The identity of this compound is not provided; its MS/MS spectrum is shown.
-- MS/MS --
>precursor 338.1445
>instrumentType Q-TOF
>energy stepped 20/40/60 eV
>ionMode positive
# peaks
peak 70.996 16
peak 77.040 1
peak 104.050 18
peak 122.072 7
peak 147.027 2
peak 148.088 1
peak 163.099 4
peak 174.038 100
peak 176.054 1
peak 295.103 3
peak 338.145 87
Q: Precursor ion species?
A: [M+H]+
Q: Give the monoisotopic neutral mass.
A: 337.1361
Q: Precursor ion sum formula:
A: C18H20N5S+
Q: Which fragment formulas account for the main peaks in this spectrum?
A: 174.038 C10H8NS+; 163.099 C8H11N4+; 122.072 C6H8N3+
Q: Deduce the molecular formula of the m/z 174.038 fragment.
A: C10H8NS+
Q: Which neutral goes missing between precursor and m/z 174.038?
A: C8H12N4
Q: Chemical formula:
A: C18H19N5S
Q: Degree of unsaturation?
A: 12
Q: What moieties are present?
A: tertiary amine; aniline nitrogen; benzene ring; piperazine; thiazole
Q: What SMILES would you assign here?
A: c1cccc(-c2nc(CN3CCN(c4cnccn4)CC3)cs2)c1
